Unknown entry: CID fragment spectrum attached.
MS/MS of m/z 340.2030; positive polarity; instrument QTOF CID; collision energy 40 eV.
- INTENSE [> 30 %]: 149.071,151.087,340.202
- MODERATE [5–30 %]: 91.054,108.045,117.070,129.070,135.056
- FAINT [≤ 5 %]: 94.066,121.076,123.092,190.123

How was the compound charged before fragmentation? [M+H]+
Which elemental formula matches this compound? C20H25N3O2
Enter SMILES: CN(C)c1ccc(C(=O)N2CCC(c3ccccc3)C(CO)C2)cn1
